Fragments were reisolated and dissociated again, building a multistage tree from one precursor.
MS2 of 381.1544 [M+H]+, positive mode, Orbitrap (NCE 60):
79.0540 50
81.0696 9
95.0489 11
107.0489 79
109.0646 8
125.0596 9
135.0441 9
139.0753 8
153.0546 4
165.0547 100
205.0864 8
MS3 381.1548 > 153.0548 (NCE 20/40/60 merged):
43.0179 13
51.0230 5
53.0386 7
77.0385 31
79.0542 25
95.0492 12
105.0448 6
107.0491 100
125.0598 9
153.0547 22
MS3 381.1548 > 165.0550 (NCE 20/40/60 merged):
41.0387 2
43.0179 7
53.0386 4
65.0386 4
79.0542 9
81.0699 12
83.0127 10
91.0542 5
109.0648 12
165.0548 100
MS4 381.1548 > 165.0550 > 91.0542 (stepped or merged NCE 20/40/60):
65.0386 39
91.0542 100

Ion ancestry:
C19H25O8+ -(C11H16O5)-> C8H9O3+
C19H25O8+ -(C10H16O5)-> C9H9O3+ -(C2H2O3)-> C7H7+
1. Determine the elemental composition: C19H24O8
2. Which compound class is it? Benzoic acids and derivatives
3. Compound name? methyl 2-(4,5-dihydroxy-6-methoxy-3,6-dimethyl-2-oxocyclohex-3-en-1-yl)oxy-4-hydroxy-3,6-dimethylbenzoate
4. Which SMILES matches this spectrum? COC(=O)c1c(C)cc(O)c(C)c1OC1C(=O)C(C)=C(O)C(O)C1(C)OC
